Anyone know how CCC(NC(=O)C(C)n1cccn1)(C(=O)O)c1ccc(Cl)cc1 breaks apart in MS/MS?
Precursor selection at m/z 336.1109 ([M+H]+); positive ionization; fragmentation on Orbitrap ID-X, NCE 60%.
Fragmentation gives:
43.0177 28
57.0332 31 C3H5O+
68.0491 60
69.0444 42 C3H5N2+
91.0539 34
95.0600 999 C5H7N2+
113.0149 171 C6H6Cl+
115.0539 33 C9H7+
116.0617 43 C9H8+
125.0149 114 C7H6Cl+
139.0306 47 C8H8Cl+
141.0098 194 C7H6ClO+
151.0305 28 C9H8Cl+
168.0572 45 C9H11ClN+
